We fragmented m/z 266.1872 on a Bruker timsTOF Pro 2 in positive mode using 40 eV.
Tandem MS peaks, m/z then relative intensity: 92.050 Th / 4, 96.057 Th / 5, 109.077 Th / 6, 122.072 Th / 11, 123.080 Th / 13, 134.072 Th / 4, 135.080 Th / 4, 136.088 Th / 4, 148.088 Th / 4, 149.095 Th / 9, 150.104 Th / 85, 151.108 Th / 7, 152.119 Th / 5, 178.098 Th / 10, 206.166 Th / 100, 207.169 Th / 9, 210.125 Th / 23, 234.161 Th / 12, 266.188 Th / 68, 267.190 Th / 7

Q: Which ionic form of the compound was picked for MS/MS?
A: [M+H]+
Q: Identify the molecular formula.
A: C14H23N3O2
Q: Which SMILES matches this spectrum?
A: COC(=O)C1CCc2nnc(CC(C)(C)C)n2CC1
